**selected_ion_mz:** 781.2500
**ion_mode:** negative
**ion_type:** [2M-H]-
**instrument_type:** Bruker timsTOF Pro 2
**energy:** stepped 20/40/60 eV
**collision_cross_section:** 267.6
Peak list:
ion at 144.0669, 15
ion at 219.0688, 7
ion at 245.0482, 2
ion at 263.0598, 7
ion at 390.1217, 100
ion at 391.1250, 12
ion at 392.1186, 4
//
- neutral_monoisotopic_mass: 391.1299
- Molecular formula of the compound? C19H22ClN3O4
- Formula, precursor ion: C38H43Cl2N6O8-
- Product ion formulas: 390.1217 C19H21ClN3O4-, 219.0688 C12H12ClN2-, 144.0669 C6H10NO3-
- Annotation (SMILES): Cc1nn(-c2ccc(Cl)cc2)c(C)c1CC(=O)N1CCOC(CC(=O)O)C1
- Annotated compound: 2-(4-{2-[1-(4-chlorophenyl)-3,5-dimethyl-1H-pyrazol-4-yl]acetyl}morpholin-2-yl)acetic acid
